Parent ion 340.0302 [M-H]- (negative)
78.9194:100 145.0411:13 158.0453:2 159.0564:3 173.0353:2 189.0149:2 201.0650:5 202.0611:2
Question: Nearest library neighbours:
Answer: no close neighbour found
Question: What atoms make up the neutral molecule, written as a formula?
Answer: C13H16BrN3O3
Question: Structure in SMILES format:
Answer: NC(=O)CC1(O)CCCN(C(=O)c2ccncc2Br)C1
Question: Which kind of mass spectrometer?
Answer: Bruker timsTOF Pro 2
Question: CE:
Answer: 40 eV
Question: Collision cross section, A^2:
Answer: 164.3
